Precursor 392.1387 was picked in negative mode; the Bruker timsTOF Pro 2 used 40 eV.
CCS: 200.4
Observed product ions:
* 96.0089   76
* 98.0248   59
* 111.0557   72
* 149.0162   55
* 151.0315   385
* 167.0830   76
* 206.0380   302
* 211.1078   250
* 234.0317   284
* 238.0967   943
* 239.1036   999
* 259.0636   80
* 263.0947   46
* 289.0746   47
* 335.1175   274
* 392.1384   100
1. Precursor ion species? [M-H]-
2. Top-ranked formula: C19H24ClN3O4
3. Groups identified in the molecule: amide, lactam, carbamate, benzene ring, pyrrolidine, aryl chloride
4. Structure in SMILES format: C1(c2cccc(Cl)c2)C(C(=O)NC2CCN(C(=O)OCC)C2)CC(=O)N1C
